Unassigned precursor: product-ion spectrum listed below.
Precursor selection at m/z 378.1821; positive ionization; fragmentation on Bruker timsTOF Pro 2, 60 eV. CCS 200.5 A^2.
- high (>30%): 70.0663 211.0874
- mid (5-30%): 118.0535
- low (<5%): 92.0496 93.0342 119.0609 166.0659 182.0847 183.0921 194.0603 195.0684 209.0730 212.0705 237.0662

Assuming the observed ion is [M+H]+, M is 378.1821 - 1.0073 = 377.1748 Da.
73 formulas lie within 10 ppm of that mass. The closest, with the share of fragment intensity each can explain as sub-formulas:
C15H23N9OS +0.5 ppm, 100%
C22H23N3O3 +2.3 ppm, 100%
C12H21F2N9O3 +3.4 ppm, 99%
C16H24N7O2P +5.1 ppm, 100%
Parsimony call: C22H23N3O3 (+2.3 ppm, RDBE 13) beats C15H23N9OS, which covers the fragments equally but needs more heteroatom kinds.
Observed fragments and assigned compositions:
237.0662 C14H9N2O2+, loss of C8H15NO
211.0874 C13H11N2O+, loss of C9H13NO2
194.0603 C13H8NO+, loss of C9H16N2O2
183.0921 C12H11N2+, loss of C10H13NO3
70.0663 C4H8N+, loss of C18H16N2O3; pyrrolinium (proline/pyrrolidine immonium)
Interpreted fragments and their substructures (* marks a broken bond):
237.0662 *C(=O)Nc1ccc(-c2nc3ccccc3o2)cc1
211.0874 *Nc1ccc(-c2nc3ccccc3o2)cc1
194.0603 *c1ccc(-c2nc3ccccc3o2)cc1
70.0663 *C1CCCN1*
Final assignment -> N-[4-(1,3-benzoxazol-2-yl)phenyl]-1-butanoylpyrrolidine-2-carboxamide, C22H23N3O3, CCCC(=O)N1CCCC1C(=O)Nc1ccc(-c2nc3ccccc3o2)cc1
Heads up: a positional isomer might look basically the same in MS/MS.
